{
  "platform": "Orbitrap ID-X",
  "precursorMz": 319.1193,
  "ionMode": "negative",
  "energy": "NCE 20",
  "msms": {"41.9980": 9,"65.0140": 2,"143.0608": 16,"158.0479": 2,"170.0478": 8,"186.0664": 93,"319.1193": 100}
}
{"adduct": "[M-H]-", "candidate_formulas": "C9H22ClFN4O5 (+0.9 ppm), C14H21FO7 (-1.7 ppm), C18H16N4O2 (-2.3 ppm), C12H21ClF4N2O (-4.0 ppm); 24 CHNOPSFCl formulas within 5 ppm", "formula": "C18H16N4O2", "fragments": "186.0664 C10H8N3O-, 170.0478 C10H6N2O-, 143.0608 C9H7N2-, 41.9980 CNO-", "groups": "amide; methoxy; benzene ring; pyrazole", "smiles": "COc1ccc(C=NNC(=O)c2cc(-c3ccccc3)n[nH]2)cc1"}
